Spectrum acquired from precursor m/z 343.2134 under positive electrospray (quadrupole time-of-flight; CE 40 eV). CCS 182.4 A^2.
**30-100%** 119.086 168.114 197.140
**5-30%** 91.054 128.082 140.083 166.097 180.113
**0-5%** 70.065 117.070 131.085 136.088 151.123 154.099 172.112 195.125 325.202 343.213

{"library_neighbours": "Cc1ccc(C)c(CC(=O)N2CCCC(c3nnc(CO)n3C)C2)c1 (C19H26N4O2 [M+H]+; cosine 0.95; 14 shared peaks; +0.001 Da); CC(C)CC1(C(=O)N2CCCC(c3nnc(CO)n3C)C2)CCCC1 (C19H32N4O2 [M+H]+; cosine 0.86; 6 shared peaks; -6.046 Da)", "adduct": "[M+H]+", "formula": "C19H26N4O2", "diagnostic_ions": "91.054 = benzyl/tropylium", "smiles": "CCc1ccccc1CC(=O)N1CCCC(c2nnc(CO)n2C)C1"}
